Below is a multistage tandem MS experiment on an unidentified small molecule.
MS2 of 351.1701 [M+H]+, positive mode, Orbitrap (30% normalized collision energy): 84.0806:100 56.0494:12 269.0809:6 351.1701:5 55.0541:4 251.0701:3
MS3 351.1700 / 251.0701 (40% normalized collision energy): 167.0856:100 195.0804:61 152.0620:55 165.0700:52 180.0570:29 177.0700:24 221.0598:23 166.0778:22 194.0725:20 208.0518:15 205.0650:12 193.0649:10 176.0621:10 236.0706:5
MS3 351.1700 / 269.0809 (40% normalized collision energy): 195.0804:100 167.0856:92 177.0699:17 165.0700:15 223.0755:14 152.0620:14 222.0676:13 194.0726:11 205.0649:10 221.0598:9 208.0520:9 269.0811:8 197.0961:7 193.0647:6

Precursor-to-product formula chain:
C21H23N2O3+, minus C5H12N2 gives C16H11O3+
1. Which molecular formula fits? C21H22N2O3
2. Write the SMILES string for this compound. N(C(=O)c1cc2cccc(-c3ccccc3OC)c2o1)C1CCNCC1
